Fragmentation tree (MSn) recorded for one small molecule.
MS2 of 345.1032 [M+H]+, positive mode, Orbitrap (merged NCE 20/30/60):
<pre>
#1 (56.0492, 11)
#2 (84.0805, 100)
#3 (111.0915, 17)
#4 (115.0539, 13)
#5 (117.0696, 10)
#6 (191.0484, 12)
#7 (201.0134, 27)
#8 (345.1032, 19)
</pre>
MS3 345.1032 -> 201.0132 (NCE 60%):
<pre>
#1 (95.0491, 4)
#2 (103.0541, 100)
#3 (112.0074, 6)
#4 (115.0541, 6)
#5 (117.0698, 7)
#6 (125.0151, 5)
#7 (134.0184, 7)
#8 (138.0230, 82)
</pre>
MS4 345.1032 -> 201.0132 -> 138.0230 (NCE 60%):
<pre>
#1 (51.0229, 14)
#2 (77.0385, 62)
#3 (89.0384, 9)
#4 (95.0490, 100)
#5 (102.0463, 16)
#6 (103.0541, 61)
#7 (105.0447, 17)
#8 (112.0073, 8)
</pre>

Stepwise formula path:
C15H22ClN2O3S+ -(C6H12N2O2)-> C9H10ClOS+ -(CH3OS)-> C8H7Cl+
1. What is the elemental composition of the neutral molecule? C15H21ClN2O3S
2. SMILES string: C(C)(C)c1ccc(Cl)c(S(=O)(=O)NC2CCCCNC2=O)c1
